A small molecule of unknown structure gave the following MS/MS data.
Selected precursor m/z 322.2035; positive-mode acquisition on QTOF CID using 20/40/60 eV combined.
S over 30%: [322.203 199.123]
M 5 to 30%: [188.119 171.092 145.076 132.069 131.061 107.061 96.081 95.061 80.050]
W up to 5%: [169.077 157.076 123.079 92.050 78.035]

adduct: [M+H]+
formula: C19H23N5
smiles: c1cccc2nc(CC3CCN(Cc4ccnc(N)c4)CC3)[nH]c12
